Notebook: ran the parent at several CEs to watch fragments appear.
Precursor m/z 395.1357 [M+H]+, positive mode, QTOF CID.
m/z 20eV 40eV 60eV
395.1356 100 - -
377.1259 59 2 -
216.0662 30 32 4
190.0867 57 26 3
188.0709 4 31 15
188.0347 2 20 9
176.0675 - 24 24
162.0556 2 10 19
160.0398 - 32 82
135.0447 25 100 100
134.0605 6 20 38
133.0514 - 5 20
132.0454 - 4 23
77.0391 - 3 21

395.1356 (C20H19N4O5+) is most intense at low collision energy but is overtaken by 135.0447 (C8H7O2+) at high collision energy.
Fragments: 377.1259 C20H17N4O4+, 162.0556 C9H8NO2+, 160.0398 C9H6NO2+, 135.0447 C8H7O2+, 134.0605 C8H8NO+, 132.0454 C8H6NO+, 77.0391 C6H5+
Formula: C20H18N4O5
Smiles: O1CCOc2cc(-n3nnc(C(=O)NCc4cccc(C(=O)O)c4)c3C)ccc21
